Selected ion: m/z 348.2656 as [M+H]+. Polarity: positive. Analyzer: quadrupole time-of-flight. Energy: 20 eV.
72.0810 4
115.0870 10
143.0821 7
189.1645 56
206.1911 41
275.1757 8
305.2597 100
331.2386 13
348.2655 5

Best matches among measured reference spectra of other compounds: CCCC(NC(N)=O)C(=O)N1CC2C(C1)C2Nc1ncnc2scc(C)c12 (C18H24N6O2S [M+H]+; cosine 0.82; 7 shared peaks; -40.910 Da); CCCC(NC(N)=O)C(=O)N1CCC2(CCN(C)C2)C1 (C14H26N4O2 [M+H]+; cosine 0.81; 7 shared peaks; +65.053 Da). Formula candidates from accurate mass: C13H33N9S (+1.0 ppm), C18H38NO3P (-1.7 ppm), C20H33N3O2 (+3.0 ppm); 10 CHNOPSFCl formulas within 10 ppm. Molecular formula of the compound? C20H33N3O2. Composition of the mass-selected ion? C20H34N3O2+. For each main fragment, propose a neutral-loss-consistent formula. 305.2597 C19H33N2O+; 206.1911 C14H24N+; 189.1645 C14H21+. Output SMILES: Cc1cc(C(C)(C)C)cc(C)c1CCNC(=O)C(NC(N)=O)C(C)C.
